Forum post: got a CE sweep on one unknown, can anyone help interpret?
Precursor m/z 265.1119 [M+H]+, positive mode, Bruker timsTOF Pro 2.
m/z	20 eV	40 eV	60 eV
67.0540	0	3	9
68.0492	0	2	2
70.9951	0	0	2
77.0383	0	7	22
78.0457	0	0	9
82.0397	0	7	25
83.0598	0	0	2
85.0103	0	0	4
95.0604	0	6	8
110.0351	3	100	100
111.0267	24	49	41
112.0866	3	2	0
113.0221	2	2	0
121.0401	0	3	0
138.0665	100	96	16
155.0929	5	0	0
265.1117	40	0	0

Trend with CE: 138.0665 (C6H8N3O+) dominant early, 110.0351 (C4H4N3O+) dominant late.
FRAGMENTS: 138.0665 C6H8N3O+; 111.0267 C6H7S+; 110.0351 C4H4N3O+; 82.0397 C3H4N3+
FORMULA: C12H16N4OS
SMILES: CCn1cc(NC(=O)NC(C)c2cccs2)cn1
